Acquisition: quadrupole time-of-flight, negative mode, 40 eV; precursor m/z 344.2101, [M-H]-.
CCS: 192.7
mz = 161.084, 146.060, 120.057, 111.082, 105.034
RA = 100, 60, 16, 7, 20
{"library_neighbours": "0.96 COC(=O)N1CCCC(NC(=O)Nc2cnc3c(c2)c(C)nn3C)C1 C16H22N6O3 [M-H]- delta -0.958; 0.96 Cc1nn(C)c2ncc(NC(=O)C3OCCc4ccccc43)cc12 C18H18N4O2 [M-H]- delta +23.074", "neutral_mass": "345.2165", "formula": "C18H27N5O2", "fragments": "161.084 C8H9N4-; 111.082 C7H11O-", "smiles": "Cc1nn(C)c2ncc(NC(=O)NCCOC3CCCCC3C)cc12"}
